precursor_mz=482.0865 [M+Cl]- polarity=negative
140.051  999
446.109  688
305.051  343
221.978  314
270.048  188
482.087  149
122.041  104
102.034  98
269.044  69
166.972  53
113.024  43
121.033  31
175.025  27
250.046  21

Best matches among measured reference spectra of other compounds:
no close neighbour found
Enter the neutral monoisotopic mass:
447.1184
Formulas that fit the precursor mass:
C22H23ClFN3O2S (-2.8 ppm), C15H23F2NO12 (-3.9 ppm), C15H14F5N9O2 (-4.4 ppm); 137 CHNOPSFCl formulas within 5 ppm
Which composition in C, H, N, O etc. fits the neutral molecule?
C22H23ClFN3O2S
Assign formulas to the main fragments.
446.109 C22H22ClFN3O2S-; 140.051 C7H7FNO-; 122.041 C7H5FN-; 102.034 C7H4N-
So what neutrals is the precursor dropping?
ClH (hydrogen chloride) to 446.109
Propose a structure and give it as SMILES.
CC(C)(C)c1nc(-c2cccc(Cl)c2)c(CNC(=O)Nc2ccc(CO)c(F)c2)s1
MS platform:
Orbitrap ID-X
Energy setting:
stepped or merged NCE 20/30/60
